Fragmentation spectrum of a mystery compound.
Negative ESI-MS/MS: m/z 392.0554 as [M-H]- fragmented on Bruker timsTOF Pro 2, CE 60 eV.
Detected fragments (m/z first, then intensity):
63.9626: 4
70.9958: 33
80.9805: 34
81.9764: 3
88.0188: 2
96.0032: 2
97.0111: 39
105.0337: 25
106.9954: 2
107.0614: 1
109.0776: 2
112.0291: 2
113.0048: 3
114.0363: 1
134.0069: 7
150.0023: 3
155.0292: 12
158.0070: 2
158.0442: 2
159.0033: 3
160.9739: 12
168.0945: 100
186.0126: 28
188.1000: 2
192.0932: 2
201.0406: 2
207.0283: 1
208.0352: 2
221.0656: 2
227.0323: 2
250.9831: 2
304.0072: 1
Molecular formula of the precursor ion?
C14H16F2N3O4S2-
Neutral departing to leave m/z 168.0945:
C6H5FO4S2
Molecular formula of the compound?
C14H17F2N3O4S2
Which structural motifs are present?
carboxylic acid, aniline nitrogen, sulfonamide, thiophene, pyrazole
Structure, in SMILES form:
Cc1cc(S(=O)(=O)Nc2cn(CC(C)C)nc2C(F)F)sc1C(=O)O
